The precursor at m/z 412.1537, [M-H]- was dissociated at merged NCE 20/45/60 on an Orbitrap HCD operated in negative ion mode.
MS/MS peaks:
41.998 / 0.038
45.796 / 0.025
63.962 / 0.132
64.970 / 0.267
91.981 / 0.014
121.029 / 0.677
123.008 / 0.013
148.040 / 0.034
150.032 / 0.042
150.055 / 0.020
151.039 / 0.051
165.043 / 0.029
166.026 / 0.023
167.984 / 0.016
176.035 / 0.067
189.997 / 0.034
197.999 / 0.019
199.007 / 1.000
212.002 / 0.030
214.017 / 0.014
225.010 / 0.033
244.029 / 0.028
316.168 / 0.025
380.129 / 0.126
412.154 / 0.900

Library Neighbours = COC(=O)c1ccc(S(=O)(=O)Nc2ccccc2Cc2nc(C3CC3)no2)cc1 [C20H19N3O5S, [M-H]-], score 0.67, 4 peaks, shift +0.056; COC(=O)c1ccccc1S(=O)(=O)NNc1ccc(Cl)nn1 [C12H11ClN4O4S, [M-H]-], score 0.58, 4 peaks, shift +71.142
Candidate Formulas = C18H27N3O6S (-2.6 ppm), C19H23ClF3N5 (+3.8 ppm), C26H23NO4 (-4.2 ppm), C15H28ClF4NO5 (+4.3 ppm); 66 CHNOPSFCl formulas within 5 ppm
Formula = C18H27N3O6S
Precursor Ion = C18H26N3O6S-
Diagnostic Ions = 41.998 = cyanate
Groups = ester, methoxy, sulfonamide, urea, benzene ring, piperidine
Smiles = O=C(N(C)C)N1CCC(CNS(=O)(=O)c2cc(C(=O)OC)ccc2OC)CC1
